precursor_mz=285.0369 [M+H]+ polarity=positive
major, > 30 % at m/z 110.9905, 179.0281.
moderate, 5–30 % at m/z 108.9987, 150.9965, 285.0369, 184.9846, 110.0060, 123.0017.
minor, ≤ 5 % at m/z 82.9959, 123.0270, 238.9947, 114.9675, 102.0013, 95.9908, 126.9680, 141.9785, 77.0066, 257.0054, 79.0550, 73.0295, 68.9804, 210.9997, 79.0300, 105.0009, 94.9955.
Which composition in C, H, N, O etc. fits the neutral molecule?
C11H12N2O3S2
Give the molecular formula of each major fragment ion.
238.9947 C9H7N2O2S2+; 184.9846 C6H5N2OS2+; 150.9965 C6H3N2OS+; 123.0017 C5H3N2S+; 82.9959 C4H3S+
Structure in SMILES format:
CCOC(=O)C(C)Sc1nnc(-c2cccs2)o1
Which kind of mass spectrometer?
Bruker timsTOF Pro 2
CE:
stepped 20/40/60 eV
CCS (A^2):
160.3
